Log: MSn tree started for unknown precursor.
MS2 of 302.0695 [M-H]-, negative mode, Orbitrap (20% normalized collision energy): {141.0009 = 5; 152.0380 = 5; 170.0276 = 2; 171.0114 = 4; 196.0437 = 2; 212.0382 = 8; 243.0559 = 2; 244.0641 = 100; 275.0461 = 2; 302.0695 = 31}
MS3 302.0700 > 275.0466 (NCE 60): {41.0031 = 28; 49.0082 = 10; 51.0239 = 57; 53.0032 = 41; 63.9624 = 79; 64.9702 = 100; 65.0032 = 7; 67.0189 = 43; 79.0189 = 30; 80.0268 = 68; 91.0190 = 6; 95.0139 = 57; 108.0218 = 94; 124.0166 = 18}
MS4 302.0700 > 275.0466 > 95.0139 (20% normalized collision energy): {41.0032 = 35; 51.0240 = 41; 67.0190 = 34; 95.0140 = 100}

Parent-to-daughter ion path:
C12H16NO6S- -(C2H3)-> C10H13NO6S-
1. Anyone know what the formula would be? C12H17NO6S
2. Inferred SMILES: COCCN(C)S(=O)(=O)c1ccc(C(=O)O)cc1OC
